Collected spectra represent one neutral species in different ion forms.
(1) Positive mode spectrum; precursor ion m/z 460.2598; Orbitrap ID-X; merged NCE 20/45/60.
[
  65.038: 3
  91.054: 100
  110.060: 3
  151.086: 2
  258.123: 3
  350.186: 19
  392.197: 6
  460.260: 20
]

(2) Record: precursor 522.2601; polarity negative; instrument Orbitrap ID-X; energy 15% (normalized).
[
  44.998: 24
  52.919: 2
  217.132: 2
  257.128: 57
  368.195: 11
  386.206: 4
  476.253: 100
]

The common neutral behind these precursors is 477.2631 from 460.2598 as [M+H-H2O]+; 477.2619 from 522.2601 as [M+HCOO]-.
{"formula": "C28H35N3O4", "fragments": "from the [M+H-H2O]+ precursor, 392.197 C23H26N3O3+, 350.186 C21H24N3O2+, 258.123 C14H16N3O2+, 110.060 C6H8NO+, 91.054 C7H7+", "class": "Benzenoids > Benzene and substituted derivatives > Benzoic acids and derivatives", "smiles": "COc1ccc(C(=O)N(C2CCCC2)C2(C(=O)NCc3ccccc3)CCN(C(C)=O)CC2)cc1", "name": "1-ACETYL-N-BENZYL-4-(N-CYCLOPENTYL4-METHOXYBENZAMIDO)PIPERIDINE-4-CARBOXAMIDE"}
